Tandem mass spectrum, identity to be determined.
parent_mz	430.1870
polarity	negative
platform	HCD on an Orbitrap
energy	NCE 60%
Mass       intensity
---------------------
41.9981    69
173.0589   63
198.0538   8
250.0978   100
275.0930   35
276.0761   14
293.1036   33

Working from [M-H]-: M = 430.1870 + 1.0073 = 431.1943 Da.
Considering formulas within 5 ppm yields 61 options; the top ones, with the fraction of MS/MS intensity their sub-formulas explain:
C10H27F5N9O2P -0.6 ppm, 96%
C18H26N9O2P -1.0 ppm, 100%
C18H29F4NO6 +2.7 ppm, 96%
C24H25N5O3 -3.4 ppm, 100%
Tie-break: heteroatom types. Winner C24H25N5O3 (-3.4 ppm, RDBE 15); runner-up C18H26N9O2P needs more element kinds.
Top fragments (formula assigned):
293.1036 C16H13N4O2-, loss of C8H11NO
276.0761 C16H10N3O2-, loss of C8H14N2O
275.0930 C16H11N4O-, loss of C8H13NO2
250.0978 C15H12N3O-, loss of C9H12N2O2
198.0538 C10H6N4O-, loss of C14H18NO2
173.0589 C9H7N3O-, loss of C15H17N2O2
41.9981 CNO-, loss of C23H24N4O2; cyanate
Interpreted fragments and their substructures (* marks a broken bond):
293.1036 *n1nc(-c2ccc(Oc3ccccc3)cc2)c(C(N)=O)c1N
250.0978 *c1c(-c2ccc(Oc3ccccc3)cc2)nn(*)c1N
198.0538 *c1ccc(-c2nn(*)c(N)c2C(N)=O)cc1
The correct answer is Btk inhibitor 2, C24H25N5O3, SMILES C=CC(=O)N1CCCC(n2nc(-c3ccc(Oc4ccccc4)cc3)c(C(N)=O)c2N)C1.
Exact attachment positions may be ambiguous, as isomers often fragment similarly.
